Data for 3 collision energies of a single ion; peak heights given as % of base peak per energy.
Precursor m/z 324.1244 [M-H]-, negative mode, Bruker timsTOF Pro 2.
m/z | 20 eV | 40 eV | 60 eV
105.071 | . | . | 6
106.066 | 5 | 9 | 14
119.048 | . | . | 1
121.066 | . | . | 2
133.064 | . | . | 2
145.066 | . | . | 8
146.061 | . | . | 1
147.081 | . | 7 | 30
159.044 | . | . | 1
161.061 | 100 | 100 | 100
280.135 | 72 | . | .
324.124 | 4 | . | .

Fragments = 280.135 C18H18NO2-, 161.061 C10H9O2-, 147.081 C10H11O-, 106.066 C7H8N-
Formula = C19H19NO4
Name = 2-[3-(5,6-dimethyl-2,3-dihydro-1-benzofuran-3-amido)phenyl]acetic acid
Smiles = Cc1cc2c(cc1C)C(C(=O)Nc1cccc(CC(=O)O)c1)CO2
